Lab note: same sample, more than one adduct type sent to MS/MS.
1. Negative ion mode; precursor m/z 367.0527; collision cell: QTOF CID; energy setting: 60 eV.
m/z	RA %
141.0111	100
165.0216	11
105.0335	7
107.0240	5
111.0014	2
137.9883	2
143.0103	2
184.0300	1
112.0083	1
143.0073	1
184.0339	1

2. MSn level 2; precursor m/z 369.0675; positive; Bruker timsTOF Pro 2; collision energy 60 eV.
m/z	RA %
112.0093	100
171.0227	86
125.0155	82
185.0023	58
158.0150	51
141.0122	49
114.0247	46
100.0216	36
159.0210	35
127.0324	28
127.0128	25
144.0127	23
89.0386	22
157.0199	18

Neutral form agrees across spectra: 368.0600 from 367.0527 as [M-H]-; 368.0602 from 369.0675 as [M+H]+.
{"formula": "C16H17ClN2O4S", "fragments": "from the [M+H]+ precursor, 185.0023 C6H5N2O3S+, 141.0122 C5H5N2OS+, 125.0155 C7H6Cl+, 114.0247 C4H6N2S+, 112.0093 C4H4N2S+", "smiles": "CCOC(=O)c1sc(NC(=O)COc2ccc(Cl)cc2C)nc1C", "name": "ethyl 2-[2-(4-chloro-2-methylphenoxy)acetamido]-4-methyl-1,3-thiazole-5-carboxylate"}
